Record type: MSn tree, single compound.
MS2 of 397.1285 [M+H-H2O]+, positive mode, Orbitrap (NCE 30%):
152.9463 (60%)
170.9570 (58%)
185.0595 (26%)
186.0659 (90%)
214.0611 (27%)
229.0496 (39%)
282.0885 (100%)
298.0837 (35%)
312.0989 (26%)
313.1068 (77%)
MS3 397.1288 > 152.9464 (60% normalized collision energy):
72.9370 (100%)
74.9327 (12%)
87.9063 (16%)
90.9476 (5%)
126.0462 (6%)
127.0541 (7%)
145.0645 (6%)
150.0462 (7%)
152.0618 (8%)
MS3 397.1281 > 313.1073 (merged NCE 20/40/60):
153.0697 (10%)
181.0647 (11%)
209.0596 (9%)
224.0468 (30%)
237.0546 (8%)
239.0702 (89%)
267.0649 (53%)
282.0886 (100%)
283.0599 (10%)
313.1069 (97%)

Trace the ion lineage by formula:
C22H21O7+ -(C4H4O2)-> C18H17O5+
Formula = C22H22O8
Class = Lignan lactones / Podophyllotoxins
Smiles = COc1cc(C2c3cc4c(cc3C(O)C3COC(=O)C23)OCO4)cc(OC)c1OC
Name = podophyllotoxin
